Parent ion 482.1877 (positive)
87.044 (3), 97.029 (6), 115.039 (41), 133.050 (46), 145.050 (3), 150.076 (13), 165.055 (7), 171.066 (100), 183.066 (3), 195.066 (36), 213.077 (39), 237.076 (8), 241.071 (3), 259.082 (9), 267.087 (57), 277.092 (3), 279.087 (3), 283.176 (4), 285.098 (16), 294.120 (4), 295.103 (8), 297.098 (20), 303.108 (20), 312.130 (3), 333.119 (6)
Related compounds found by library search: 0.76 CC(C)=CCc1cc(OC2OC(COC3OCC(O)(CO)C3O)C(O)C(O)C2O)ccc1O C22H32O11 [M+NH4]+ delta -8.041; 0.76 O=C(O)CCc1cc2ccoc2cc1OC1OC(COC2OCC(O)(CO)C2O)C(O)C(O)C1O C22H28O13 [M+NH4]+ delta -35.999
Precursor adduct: [M+NH4]+
Neutral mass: 464.1530
MolecularFormula: C19H28O13
Fragment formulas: 267.087 C13H15O6+, 171.066 C8H11O4+, 133.050 C5H9O4+
Class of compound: Carbohydrates and carbohydrate conjugates
Deduced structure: COc1cc(OC2OC(COC3OCC(O)(CO)C3O)C(O)C(O)C2O)cc(OC)c1O
Instrument: Orbitrap ID-X
Collision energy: 15% (normalized)
